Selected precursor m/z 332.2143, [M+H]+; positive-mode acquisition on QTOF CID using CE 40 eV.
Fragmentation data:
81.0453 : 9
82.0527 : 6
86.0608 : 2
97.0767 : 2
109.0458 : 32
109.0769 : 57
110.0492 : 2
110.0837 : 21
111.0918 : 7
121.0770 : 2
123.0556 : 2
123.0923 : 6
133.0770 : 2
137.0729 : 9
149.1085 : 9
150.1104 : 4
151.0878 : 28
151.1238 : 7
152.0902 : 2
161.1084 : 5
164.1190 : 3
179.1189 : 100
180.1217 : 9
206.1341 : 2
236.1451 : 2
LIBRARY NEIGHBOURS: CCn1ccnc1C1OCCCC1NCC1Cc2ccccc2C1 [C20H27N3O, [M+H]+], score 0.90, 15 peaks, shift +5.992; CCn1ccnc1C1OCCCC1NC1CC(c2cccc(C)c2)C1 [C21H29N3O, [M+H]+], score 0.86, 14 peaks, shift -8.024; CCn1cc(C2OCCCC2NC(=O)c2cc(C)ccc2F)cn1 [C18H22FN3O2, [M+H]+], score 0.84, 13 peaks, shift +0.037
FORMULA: C19H26FN3O
DIAGNOSTIC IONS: 109.0458 = fluorobenzyl
SMILES: CCn1ccnc1C1OCCCC1NC(C)Cc1ccccc1F
